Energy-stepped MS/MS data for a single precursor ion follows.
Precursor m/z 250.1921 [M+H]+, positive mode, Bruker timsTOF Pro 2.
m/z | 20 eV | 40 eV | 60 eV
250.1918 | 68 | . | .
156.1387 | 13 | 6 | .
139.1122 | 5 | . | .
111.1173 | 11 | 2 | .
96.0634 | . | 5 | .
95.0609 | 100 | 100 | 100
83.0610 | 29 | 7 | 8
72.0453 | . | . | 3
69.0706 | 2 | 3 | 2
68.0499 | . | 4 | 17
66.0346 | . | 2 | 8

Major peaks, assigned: 156.1387 C9H18NO+, 111.1173 C8H15+, 95.0609 C5H7N2+, 83.0610 C4H7N2+, 68.0499 C4H6N+
Which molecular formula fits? C14H23N3O
SMILES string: CCCC1CCCC1C(=O)NCc1c[nH]nc1C
